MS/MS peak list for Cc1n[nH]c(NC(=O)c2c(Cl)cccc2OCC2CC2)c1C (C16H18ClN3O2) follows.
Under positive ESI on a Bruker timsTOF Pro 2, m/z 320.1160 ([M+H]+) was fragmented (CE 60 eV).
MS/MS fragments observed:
mz,intensity
154.990,11
124.087,24
112.087,100
111.079,4
110.072,5
99.000,10
97.064,10
95.061,26
